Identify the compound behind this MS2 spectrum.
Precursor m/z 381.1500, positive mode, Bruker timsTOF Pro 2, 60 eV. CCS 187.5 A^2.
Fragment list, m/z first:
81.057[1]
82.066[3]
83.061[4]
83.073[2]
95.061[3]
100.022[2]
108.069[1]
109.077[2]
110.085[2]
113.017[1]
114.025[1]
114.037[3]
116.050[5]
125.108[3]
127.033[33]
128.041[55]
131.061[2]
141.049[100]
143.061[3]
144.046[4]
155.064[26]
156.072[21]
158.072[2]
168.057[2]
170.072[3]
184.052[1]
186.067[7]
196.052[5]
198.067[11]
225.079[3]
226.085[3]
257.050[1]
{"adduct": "[M+H]+", "neutral_mass": "380.1419", "precursor_ion": "C19H21N6OS+", "fragments": "156.072 C7H12N2S+, 155.064 C7H11N2S+, 141.049 C6H9N2S+, 128.041 C5H8N2S+, 127.033 C5H7N2S+", "formula": "C19H20N6OS", "rdbe": "13", "groups": "thioether; benzene ring; imidazole; pyrazole; pyrimidine", "smiles": "CC(C)c1cnc(SCc2nc3c(cnn3-c3ccccc3)c(=O)[nH]2)n1C"}
